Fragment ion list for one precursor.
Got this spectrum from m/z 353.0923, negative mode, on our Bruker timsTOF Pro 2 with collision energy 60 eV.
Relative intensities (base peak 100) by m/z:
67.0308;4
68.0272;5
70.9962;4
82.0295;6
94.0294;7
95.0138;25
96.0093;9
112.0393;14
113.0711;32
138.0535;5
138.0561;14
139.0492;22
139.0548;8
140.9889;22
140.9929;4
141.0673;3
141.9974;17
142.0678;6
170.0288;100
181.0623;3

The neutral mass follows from [M-H]- as 353.0923 + 1.0073 = 354.0996 Da.
Mass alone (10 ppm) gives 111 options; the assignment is C14H18N4O5S, error -0.6 ppm, RDBE 8.
Assigned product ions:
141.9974 C5H4NO2S-, loss of C9H13N3O3
138.0561 C7H8NO2-, loss of C7H9N3O3S
113.0711 C5H9N2O-, loss of C9H8N2O4S
112.0393 C5H6NO2-, loss of C9H11N3O3S
96.0093 C4H2NO2-, loss of C10H15N3O3S
95.0138 C5H3O2-, loss of C9H14N4O3S
94.0294 C5H4NO-, loss of C9H13N3O4S
The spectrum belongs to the C14H18N4O5S compound CCN(C(=O)CSCC(=O)Nc1cc(C)on1)C1CC(=O)NC1=O.
